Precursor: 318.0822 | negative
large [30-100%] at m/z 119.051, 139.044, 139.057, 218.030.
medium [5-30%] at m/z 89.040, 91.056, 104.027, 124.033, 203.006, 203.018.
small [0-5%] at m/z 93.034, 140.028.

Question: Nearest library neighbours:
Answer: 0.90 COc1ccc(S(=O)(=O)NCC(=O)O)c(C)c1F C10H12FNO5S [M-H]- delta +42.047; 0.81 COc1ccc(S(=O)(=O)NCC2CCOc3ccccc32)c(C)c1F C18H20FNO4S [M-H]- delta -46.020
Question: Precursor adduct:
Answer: [M-H]-
Question: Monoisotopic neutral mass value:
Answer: 319.0890
Question: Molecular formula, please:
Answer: C13H18FNO5S
Question: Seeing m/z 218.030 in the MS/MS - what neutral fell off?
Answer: C5H8O2
Question: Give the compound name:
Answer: (2S)-2-(3-fluoro-4-methoxy-2-methylbenzenesulfonamido)-3-methylbutanoic acid
Question: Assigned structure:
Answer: COc1ccc(S(=O)(=O)NC(C(=O)O)C(C)C)c(C)c1F
Question: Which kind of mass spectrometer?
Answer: Bruker timsTOF Pro 2
Question: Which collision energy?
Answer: 40 eV
Question: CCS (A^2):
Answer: 168.5
